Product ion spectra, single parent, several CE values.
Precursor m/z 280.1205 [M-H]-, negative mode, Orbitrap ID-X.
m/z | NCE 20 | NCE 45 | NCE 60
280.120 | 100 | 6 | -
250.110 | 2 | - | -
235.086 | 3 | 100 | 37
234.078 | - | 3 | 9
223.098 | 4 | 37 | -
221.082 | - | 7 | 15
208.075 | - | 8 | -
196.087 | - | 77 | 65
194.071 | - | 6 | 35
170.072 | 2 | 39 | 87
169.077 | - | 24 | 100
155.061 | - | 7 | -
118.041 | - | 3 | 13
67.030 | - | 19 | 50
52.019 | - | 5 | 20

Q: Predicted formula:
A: C15H15N5O
Q: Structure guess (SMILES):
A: OCCn1cc(Nc2ccnc(-c3ccccc3)n2)cn1
